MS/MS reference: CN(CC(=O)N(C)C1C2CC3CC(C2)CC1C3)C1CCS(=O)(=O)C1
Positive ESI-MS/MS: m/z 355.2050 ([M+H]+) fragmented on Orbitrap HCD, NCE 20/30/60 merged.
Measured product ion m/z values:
+++ [above 30% of base peak]	162.058 [C6H12NO2S+]
++ [5-30%]	44.049 [C2H6N+], 55.054 [C4H7+], 135.117 [C10H15+], 221.096 [C8H17N2O3S+], 355.205 [C18H31N2O3S+]
+ [below 5%]	67.054 [C5H7+], 79.054 [C6H7+], 93.070 [C7H9+], 107.085 [C8H11+]
